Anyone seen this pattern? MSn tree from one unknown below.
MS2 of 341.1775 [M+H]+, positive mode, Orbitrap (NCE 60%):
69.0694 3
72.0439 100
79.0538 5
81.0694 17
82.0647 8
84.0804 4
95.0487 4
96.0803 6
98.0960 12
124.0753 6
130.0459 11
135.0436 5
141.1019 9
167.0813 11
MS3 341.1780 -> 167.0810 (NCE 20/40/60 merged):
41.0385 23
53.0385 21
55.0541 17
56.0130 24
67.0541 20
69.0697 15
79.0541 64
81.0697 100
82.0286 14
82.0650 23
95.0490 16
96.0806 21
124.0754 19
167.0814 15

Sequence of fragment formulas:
C16H23F2N4O2+ -(C8H12F2N2)-> C8H11N2O2+
1. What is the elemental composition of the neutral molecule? C16H22F2N4O2
2. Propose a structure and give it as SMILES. CN(C)C(=O)N1CCC(CNC(=O)Nc2c(F)cccc2F)CC1
